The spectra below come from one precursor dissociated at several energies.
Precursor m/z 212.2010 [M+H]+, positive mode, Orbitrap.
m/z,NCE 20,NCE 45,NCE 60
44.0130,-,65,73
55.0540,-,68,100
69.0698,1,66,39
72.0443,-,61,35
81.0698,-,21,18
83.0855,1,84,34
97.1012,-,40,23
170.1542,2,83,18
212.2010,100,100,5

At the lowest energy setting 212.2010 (C13H26NO+) is the base peak; at the highest, 55.0540 (C4H7+) is.
1. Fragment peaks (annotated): 170.1542 C10H20NO+; 97.1012 C7H13+; 83.0855 C6H11+; 81.0698 C6H9+; 72.0443 C3H6NO+; 69.0698 C5H9+; 55.0540 C4H7+; 44.0130 CH2NO+
2. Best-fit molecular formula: C13H25NO
3. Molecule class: Monoterpenoids
4. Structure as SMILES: CCNC(=O)C1CC(C)CCC1C(C)C
5. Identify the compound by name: Ethyl menthane carboxamide
